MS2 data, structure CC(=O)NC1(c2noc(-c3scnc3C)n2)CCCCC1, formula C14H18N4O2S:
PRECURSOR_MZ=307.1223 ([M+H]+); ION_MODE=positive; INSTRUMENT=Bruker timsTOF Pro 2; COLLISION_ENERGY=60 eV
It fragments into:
70.9949 ... 48
77.0388 ... 6
79.0542 ... 18
81.0699 ... 28
98.0060 ... 66
98.0965 ... 57
125.0173 ... 7
126.0012 ... 100
Collision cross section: 169.2
